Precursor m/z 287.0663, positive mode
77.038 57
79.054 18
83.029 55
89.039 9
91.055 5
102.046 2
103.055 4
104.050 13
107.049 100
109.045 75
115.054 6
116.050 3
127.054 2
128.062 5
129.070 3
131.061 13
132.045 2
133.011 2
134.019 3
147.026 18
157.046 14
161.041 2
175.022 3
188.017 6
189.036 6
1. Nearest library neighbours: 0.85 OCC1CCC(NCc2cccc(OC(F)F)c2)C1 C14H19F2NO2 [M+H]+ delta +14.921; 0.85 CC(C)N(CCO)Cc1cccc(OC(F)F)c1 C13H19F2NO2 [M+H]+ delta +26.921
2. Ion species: [M+H]+
3. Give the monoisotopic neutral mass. 286.0588
4. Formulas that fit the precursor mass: C12H12F2N2O2S (+0.9 ppm), C12H15FN2OS2 (-6.9 ppm), C8H12F2N2O7 (-7.8 ppm); 45 CHNOPSFCl formulas within 10 ppm
5. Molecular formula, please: C12H12F2N2O2S
6. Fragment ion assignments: 157.046 C8H7F2O+, 109.045 C7H6F+, 107.049 C7H7O+, 79.054 C6H7+, 77.038 C6H5+
7. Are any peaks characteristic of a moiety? 91.055 = benzyl/tropylium; 77.038 = phenyl
8. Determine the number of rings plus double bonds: 7
9. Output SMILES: Cc1nnc(CSCc2cccc(OC(F)F)c2)o1
10. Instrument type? Bruker timsTOF Pro 2
11. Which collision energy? 60 eV
12. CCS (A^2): 151.1
